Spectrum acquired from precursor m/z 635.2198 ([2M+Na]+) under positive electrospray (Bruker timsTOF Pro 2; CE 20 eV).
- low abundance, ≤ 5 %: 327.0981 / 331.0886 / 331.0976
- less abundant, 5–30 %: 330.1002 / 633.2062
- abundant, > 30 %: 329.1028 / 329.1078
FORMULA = C14H18N4O2S
